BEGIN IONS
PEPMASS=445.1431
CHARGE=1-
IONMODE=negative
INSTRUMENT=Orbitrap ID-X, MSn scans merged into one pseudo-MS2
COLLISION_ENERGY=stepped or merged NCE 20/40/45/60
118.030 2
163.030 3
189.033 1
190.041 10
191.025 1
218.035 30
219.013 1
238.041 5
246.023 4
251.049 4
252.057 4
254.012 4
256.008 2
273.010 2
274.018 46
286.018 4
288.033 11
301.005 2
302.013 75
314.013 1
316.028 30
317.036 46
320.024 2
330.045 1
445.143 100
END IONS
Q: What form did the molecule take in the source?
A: [M-H]-
Q: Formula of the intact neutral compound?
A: C22H24ClFN4O3
Q: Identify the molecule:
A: Gefitinib
Q: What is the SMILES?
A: c1(Nc2ccc(F)c(Cl)c2)ncnc2cc(OC)c(OCCCN3CCOCC3)cc12
